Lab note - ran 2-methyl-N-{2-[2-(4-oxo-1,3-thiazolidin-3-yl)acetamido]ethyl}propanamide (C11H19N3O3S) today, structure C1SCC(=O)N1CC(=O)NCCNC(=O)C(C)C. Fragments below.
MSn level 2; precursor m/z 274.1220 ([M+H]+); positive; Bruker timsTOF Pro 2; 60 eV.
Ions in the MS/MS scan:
#mass RelativeIntensity
72.0427 4
85.0526 2
88.0221 100
90.0183 5
113.0714 14
114.0920 15
116.0185 7
Ion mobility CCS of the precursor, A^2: 161.1
